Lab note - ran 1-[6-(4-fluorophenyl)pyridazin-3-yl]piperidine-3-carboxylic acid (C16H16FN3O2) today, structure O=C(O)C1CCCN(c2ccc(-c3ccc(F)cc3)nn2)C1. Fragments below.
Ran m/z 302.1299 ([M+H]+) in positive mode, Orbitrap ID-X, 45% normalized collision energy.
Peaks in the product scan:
strong (>30%): 302.1302 [C16H17FN3O2+] 284.1197 [C16H15FN3O+] 256.1245 [C15H15FN3+] 191.0615 94.0649 [C6H8N+]
medium (5-30%): 175.0666 [C10H8FN2+] 67.0541 [C5H7+] 42.0338 [C2H4N+]
